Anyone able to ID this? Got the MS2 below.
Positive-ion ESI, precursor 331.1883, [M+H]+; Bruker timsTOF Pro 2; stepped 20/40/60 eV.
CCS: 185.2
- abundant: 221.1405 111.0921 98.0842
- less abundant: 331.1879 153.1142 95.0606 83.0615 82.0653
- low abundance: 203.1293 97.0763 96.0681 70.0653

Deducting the [M+H]+ adduct from the precursor gives 331.1883 - 1.0073 = 330.1810 Da.
Mass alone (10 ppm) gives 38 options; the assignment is C16H22N6O2, error +1.8 ppm, RDBE 9.
Observed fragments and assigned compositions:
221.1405 C11H17N4O+, loss of C5H6N2O
153.1142 C7H13N4+, loss of C9H10N2O2
111.0921 C6H11N2+, loss of C10H12N4O2
98.0842 C5H10N2+, loss of C11H13N4O2
95.0606 C5H7N2+, loss of C11H16N4O2
83.0615 C4H7N2+, loss of C12H16N4O2
82.0653 C5H8N+, loss of C11H15N5O2
Solution: 1,4-bis[(5-cyclopropyl-1,2,4-oxadiazol-3-yl)methyl]piperazine (C16H22N6O2), SMILES C1CC1c1nc(CN2CCN(Cc3noc(C4CC4)n3)CC2)no1.
